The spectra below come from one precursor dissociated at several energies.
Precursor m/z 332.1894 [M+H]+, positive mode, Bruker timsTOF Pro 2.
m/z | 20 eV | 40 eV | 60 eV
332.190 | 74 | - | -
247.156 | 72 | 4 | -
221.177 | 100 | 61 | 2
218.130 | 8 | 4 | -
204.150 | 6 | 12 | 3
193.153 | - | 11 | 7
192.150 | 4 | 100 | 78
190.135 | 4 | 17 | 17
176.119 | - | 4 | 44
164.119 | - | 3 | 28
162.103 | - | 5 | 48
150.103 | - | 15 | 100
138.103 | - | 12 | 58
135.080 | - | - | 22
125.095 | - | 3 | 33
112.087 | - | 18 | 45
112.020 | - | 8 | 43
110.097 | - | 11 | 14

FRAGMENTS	247.156 C13H19N4O+; 150.103 C8H12N3+; 112.087 C5H10N3+; 112.020 C5H3FNO+; 110.097 C7H12N+
FORMULA	C17H22FN5O
SMILES	CC(C)c1n[nH]c(C2CN(C(=O)c3cc(F)c[nH]3)CC2C2CC2)n1
